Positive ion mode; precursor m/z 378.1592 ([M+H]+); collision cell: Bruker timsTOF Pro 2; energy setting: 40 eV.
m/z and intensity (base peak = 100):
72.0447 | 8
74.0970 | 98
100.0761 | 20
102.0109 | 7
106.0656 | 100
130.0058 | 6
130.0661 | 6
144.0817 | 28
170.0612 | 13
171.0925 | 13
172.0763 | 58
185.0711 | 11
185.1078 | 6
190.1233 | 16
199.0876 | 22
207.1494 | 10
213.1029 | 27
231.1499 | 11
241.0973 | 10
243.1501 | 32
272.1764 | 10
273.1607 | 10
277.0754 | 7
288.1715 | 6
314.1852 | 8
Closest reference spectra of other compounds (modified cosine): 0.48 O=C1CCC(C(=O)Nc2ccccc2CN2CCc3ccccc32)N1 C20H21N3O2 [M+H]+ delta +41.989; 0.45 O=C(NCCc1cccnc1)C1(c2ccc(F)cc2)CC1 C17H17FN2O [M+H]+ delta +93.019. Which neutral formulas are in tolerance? C19H24ClN3O3 (+3.5 ppm), C17H20FN5O4 (+5.3 ppm), C16H25ClF5NO (-6.8 ppm); 94 CHNOPSFCl formulas within 10 ppm. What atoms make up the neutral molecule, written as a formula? C19H24ClN3O3. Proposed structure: CCN(CC)C(=O)Cc1ccc(NC(=O)CCc2c(C)noc2Cl)cc1. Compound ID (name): 3-(5-chloro-3-methyl-1,2-oxazol-4-yl)-N-{4-[(diethylcarbamoyl)methyl]phenyl}propanamide.
